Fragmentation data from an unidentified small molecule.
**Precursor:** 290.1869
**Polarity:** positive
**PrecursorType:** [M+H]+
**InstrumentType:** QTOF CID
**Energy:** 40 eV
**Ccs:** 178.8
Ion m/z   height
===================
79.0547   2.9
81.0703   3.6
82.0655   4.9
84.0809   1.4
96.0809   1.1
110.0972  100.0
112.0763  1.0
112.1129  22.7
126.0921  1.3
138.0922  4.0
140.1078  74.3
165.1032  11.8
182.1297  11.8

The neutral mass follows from [M+H]+ as 290.1869 - 1.0073 = 289.1796 Da.
For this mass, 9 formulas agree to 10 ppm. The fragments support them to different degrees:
C13H24FN3O3 -1.9 ppm, 95%
C16H23N3O2 +2.1 ppm, 100%
C9H20FN9O +7.4 ppm, 100%
Fragment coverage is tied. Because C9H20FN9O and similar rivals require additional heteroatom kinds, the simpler C16H23N3O2 is chosen (+2.1 ppm; RDBE 7).
Diagnostic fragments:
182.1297 C9H16N3O+, loss of C7H8O
165.1032 C9H13N2O+, loss of C7H11NO
140.1078 C8H14NO+, loss of C8H10N2O
112.1129 C7H14N+, loss of C9H10N2O2
110.0972 C7H12N+, loss of C9H12N2O2
Fragment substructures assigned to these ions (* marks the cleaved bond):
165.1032 *C(*)c1noc(C2CC2C2CC2)n1
140.1078 *C1CN2CCCCC2CO1
112.1129 *CC1CCCCN1C*
110.0972 *CC1CCCCN1C*
These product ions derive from C1CCN2CC(c3noc(C4CC4C4CC4)n3)OCC2C1, molecular formula C16H23N3O2.
